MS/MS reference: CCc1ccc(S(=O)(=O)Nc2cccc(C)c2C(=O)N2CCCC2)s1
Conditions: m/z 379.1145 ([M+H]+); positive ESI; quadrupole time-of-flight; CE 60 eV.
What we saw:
high (30-100%): m/z 210.0918 229.0553 133.0525 [C8H7NO+] 228.0480 99.0267 [C5H7S+] 200.0532 134.0603 [C8H8NO+] 72.0814 [C4H10N+] 214.0324 106.0417 104.0500 [C7H6N+] 106.0655 [C7H8N+]
Ion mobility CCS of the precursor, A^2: 269.4
